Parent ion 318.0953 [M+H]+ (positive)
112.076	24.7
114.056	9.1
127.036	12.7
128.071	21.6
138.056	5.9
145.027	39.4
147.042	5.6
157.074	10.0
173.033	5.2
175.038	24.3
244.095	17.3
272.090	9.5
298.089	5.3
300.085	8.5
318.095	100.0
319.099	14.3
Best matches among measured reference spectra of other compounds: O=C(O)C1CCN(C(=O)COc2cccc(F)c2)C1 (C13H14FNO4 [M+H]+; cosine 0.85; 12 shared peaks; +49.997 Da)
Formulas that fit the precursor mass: C14H14F3NO4 (+1.7 ppm), C11H16ClN5O4 (-3.3 ppm), C10H16FN7S2 (-3.9 ppm), C10H21FNO5PS (+5.7 ppm), C14H20ClNO3S (+8.8 ppm); 60 CHNOPSFCl formulas within 10 ppm
Formula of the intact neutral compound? C14H14F3NO4
MS2 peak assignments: 175.038 C8H6F3O+, 145.027 C7H4F3+, 112.076 C6H10NO+
Canonical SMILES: c1ccc(OCC(=O)N2CCC(C(=O)O)C2)cc1C(F)(F)F
MS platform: Bruker timsTOF Pro 2
CE: stepped 20/40/60 eV
CCS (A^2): 171.9
